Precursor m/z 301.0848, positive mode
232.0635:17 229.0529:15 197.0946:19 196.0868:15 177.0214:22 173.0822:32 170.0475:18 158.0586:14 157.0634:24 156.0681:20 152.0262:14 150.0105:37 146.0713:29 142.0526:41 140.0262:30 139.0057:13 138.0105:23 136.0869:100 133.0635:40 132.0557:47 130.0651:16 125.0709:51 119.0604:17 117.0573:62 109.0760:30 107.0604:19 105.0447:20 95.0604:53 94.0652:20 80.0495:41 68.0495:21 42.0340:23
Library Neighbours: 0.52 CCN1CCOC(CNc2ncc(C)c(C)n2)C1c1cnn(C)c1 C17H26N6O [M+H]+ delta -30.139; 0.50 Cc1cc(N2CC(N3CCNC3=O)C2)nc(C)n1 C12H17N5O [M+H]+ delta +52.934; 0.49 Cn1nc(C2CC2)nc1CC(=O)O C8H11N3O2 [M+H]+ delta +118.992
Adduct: [M+H]+
Candidate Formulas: C15H13ClN4O (-0.9 ppm), C9H14F2N2O7 (+2.1 ppm), C13H17FN2OS2 (+3.0 ppm); 29 CHNOPSFCl formulas within 5 ppm
Formula: C15H13ClN4O
Fragments: 173.0822 C9H9N4+; 157.0634 C9H7N3+; 142.0526 C9H6N2+; 95.0604 C5H7N2+; 80.0495 C5H6N+
Groups: benzene ring, pyrazole, aryl chloride
Smiles: Cc1cc(C)n(-c2nccnc2Oc2ccc(Cl)cc2)n1
Instrument: Orbitrap ID-X
Collision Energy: NCE 60%
